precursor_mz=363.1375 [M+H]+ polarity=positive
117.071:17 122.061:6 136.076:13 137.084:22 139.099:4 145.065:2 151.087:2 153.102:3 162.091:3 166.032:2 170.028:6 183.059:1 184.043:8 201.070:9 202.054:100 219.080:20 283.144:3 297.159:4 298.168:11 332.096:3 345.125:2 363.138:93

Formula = C18H22N2O4S
Fragments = 219.080 C8H15N2O3S+; 202.054 C8H12NO3S+; 137.084 C8H11NO+
Smiles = C1N(C(=O)C2Cc3ccccc3C2)CC12C(C(=O)NC)CCS2(=O)=O
Instrument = Bruker timsTOF Pro 2
Collision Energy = 20 eV
Ccs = 184.3
